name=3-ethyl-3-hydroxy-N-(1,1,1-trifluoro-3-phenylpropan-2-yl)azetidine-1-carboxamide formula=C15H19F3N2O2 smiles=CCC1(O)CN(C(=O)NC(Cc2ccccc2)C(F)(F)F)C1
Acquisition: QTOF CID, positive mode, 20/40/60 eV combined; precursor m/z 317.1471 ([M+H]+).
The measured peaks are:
68.050(30) "C4H6N+" | 69.058(23) "C4H7N+" | 84.081(1000) "C5H10N+"
102.092(132) "C5H12NO+" | 109.045(119) | 110.060(58) "C6H8NO+"
128.071(239) "C6H10NO2+" | 133.045(25) "C9H6F+" | 178.047(43) "C10H6F2N+"
216.064(21) "C10H9F3NO+" | 299.137(87) "C15H18F3N2O+" | 317.147(719) "C15H20F3N2O2+"
Ion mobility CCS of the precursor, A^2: 167.3
